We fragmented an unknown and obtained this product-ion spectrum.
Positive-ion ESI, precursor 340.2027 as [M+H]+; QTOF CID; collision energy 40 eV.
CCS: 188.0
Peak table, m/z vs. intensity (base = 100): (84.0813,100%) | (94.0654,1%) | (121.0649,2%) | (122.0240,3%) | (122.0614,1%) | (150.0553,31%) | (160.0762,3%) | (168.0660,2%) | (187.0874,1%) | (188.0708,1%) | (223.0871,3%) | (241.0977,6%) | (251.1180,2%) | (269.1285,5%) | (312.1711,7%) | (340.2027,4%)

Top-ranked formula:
C20H25N3O2
Predicted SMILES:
O=C(Nc1cccc(CCN2CCCC2)c1)c1coc(C2CCC2)n1
Q: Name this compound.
2-cyclobutyl-N-{3-[2-(pyrrolidin-1-yl)ethyl]phenyl}-1,3-oxazole-4-carboxamide
